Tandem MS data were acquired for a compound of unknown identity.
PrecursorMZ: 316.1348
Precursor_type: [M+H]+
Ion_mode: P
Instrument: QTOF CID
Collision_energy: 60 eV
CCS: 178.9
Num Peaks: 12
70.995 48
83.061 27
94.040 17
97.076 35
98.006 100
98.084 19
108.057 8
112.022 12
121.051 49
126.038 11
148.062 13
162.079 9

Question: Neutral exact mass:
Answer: 315.1266
Question: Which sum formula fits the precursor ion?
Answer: C14H18N7S+
Question: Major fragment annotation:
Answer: 148.062 C6H6N5+; 126.038 C6H8NS+; 121.051 C5H5N4+; 112.022 C5H6NS+; 98.084 C5H10N2+; 98.006 C4H4NS+; 97.076 C5H9N2+
Question: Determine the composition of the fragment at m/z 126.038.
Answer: C6H8NS+
Question: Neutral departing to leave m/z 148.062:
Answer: C8H12N2S
Question: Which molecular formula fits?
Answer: C14H17N7S
Question: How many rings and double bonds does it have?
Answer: 10
Question: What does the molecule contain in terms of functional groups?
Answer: tertiary amine; piperazine; thiazole
Question: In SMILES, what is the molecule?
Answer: CC1CN(Cc2cscn2)CCN1c1ccc2nncn2n1
Question: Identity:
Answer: 2-methyl-4-[(1,3-thiazol-4-yl)methyl]-1-{[1,2,4]triazolo[4,3-b]pyridazin-6-yl}piperazine
